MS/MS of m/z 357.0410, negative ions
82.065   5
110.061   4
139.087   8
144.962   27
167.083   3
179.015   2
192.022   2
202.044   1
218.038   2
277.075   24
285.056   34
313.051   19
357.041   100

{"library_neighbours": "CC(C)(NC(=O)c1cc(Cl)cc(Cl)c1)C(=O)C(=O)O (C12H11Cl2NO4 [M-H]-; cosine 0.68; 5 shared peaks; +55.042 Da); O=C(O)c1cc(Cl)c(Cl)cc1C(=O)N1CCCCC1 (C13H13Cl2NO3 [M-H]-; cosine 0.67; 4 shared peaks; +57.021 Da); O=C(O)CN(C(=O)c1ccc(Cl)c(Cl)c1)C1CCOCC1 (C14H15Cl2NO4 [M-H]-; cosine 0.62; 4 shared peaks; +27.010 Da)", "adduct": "[M-H]-", "formula": "C15H16Cl2N2O4", "fragments": "285.056 C13H15Cl2N2O-, 277.075 C14H14ClN2O2-, 144.962 C6H3Cl2-", "smiles": "C1CC(C(=O)O)N(C(=O)c2cc(Cl)ccc2Cl)CC1C(=O)NC", "instrument": "Bruker timsTOF Pro 2", "collision_energy": "stepped 20/40/60 eV", "ccs": "178.2"}
